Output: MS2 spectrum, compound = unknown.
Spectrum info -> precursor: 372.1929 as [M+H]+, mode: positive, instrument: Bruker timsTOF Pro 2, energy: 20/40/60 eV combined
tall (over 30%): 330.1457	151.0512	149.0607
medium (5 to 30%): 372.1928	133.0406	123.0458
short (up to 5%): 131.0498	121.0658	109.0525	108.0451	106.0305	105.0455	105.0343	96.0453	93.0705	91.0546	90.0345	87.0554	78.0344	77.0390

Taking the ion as [M+H]+, the neutral mass is 372.1929 - 1.0073 = 371.1856 Da.
58 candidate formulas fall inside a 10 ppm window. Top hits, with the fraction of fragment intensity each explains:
C18H30NO5P -1.4 ppm, 91%
C20H25N3O4 +3.0 ppm, 100%
C15H26ClN7O2 +5.3 ppm, 100%
C14H26N7O3P +5.8 ppm, 100%
Equal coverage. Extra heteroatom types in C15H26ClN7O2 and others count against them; C20H25N3O4 stands (+3.0 ppm, RDBE 10).
Observed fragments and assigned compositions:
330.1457 C17H20N3O4+, loss of propene (C3H6)
151.0512 C7H7N2O2+, loss of C13H19NO2
149.0607 C9H9O2+, loss of C11H17N3O2
133.0406 C7H5N2O+, loss of C13H21NO3
123.0458 C7H7O2+, loss of C13H19N3O2
121.0658 C8H9O+, loss of C12H17N3O3
108.0451 C6H6NO+, loss of C14H20N2O3
106.0305 C6H4NO+, loss of C14H22N2O3
105.0455 C6H5N2+, loss of C14H21NO4
Bond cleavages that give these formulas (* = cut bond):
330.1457 *Oc1ccc(CNC(=O)N(C)Cc2ccc3c(c2)OCCO3)cn1
151.0512 *Oc1ccc(CNC(*)=O)cn1
149.0607 *Cc1ccc2c(c1)OCCO2
133.0406 *C(=O)NCc1ccc(*)nc1
Our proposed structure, CC(C)Oc1ccc(CNC(=O)N(C)Cc2ccc3c(c2)OCCO3)cn1, matches the formula C20H25N3O4.
